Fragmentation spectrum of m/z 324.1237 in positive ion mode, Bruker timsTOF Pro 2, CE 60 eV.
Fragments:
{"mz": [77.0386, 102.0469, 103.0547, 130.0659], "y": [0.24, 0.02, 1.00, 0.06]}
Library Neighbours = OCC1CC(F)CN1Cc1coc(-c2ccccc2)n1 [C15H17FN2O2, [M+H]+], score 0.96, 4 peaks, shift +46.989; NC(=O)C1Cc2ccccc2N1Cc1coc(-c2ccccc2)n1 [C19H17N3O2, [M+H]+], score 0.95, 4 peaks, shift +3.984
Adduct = [M+H]+
Neutral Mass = 323.1158
Formula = C19H17NO4
Diagnostic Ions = 77.0386 = phenyl
Smiles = O=C(O)CCc1ccc(OCc2coc(-c3ccccc3)n2)cc1
Name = 3-{4-[(2-phenyl-1,3-oxazol-4-yl)methoxy]phenyl}propanoic acid
